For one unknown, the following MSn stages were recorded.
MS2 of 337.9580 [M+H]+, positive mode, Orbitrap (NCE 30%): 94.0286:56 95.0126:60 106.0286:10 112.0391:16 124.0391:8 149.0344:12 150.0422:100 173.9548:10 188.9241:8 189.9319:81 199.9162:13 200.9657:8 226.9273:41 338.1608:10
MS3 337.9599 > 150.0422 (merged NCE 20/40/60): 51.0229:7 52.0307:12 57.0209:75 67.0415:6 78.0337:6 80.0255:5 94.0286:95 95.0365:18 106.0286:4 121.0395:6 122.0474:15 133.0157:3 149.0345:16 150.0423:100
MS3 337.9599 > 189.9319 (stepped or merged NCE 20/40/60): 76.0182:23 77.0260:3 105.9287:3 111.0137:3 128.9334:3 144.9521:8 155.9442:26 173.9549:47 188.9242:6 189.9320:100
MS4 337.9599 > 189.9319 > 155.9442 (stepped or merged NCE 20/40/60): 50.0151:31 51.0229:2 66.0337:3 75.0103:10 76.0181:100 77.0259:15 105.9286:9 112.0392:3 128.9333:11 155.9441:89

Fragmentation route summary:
C12H9BrN3O2S+ -(C5H3BrNS)-> C7H6N2O2+
C12H9BrN3O2S+ -(C7H4N2O2)-> C5H5BrNS+ -(H2S)-> C5H3BrN+
FORMULA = C12H8BrN3O2S
SMILES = Brc1ccc(SCc2noc(-c3ccco3)n2)nc1
